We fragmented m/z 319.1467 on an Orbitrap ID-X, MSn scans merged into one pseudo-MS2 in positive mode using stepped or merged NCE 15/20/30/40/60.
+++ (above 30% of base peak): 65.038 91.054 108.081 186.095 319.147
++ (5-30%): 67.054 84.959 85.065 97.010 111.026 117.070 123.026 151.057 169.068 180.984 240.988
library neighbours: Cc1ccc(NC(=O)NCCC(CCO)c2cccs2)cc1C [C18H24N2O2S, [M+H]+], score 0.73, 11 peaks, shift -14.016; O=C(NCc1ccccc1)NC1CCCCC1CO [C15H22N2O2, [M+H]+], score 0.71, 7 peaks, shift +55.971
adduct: [M+H]+
formula: C17H22N2O2S
fragments: 186.095 C9H16NOS+, 108.081 C7H10N+, 91.054 C7H7+
name: 1-benzyl-3-(5-hydroxy-3-(thiophen-2-yl)pentyl)urea
smiles: O=C(NCCC(CCO)c1cccs1)NCc1ccccc1
